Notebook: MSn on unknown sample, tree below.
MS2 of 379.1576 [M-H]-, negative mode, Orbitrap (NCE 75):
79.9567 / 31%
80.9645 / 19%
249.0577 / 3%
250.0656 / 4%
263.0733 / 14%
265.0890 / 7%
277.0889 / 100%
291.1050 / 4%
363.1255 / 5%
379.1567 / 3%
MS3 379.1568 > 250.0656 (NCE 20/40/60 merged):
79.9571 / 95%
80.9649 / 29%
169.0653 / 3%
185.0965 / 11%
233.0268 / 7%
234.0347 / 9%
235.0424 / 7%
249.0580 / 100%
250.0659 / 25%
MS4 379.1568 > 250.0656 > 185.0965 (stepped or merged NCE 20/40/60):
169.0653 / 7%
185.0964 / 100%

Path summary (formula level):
C20H27O5S- -(C7H13O2)-> C13H14O3S-
Q: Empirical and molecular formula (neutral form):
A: C20H28O5S
Q: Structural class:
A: Prenol lipids / Diterpenoids
Q: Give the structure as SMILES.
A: CC(C)c1cc2c(cc1S(=O)(=O)O)C1(C)CCCC(C)(C(=O)O)C1CC2
Q: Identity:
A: Ecabet
